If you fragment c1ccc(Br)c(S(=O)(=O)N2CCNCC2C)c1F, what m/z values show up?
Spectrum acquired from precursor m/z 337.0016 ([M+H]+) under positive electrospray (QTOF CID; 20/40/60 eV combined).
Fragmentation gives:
- 337.0020=100 C11H15BrFN2O2S+
- 279.9437=2 C8H8BrFNO2S+
- 236.9018=5 C6H3BrFO2S+
- 188.9351=2
- 172.9406=6 C6H3BrF+
- 100.1000=8 C5H12N2+
- 99.0924=10 C5H11N2+
- 85.0768=77 C4H9N2+
